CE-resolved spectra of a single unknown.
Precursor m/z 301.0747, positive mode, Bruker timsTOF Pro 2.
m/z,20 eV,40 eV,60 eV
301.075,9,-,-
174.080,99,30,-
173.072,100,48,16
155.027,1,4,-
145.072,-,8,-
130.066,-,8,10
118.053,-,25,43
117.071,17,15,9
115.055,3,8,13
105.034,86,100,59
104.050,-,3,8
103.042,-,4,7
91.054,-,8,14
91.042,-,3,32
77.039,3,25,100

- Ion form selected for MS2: [M+H]+
- Composition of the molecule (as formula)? C16H13ClN2O2
- Resolved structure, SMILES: CC(Oc1ccccc1Cl)c1nnc(-c2ccccc2)o1
